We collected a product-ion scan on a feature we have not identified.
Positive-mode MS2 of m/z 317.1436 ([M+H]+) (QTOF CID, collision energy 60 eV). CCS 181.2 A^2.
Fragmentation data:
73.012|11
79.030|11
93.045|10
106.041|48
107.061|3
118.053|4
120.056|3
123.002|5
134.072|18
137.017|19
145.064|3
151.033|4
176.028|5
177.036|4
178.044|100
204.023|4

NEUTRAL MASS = 316.1358
PRECURSOR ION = C16H21N4OS+
FRAGMENTS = 178.044 C8H8N3S+, 137.017 C6H5N2S+, 79.030 C4H3N2+
FORMULA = C16H20N4OS
RDBE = 9
GROUPS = amide, thiazole, pyrimidine
SMILES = Cc1nc(-c2ncccn2)sc1C(=O)NCC1CCCCC1
